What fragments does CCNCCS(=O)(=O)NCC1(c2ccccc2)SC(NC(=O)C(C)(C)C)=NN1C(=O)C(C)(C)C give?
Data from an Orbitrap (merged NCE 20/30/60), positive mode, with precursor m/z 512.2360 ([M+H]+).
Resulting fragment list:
- over 30%: 57.070, 220.101, 133.076, 245.133
- 5 to 30%: 161.073, 58.065, 190.044, 106.065, 138.059, 173.108, 268.112, 258.148, 156.139, 136.043, 274.102, 187.123
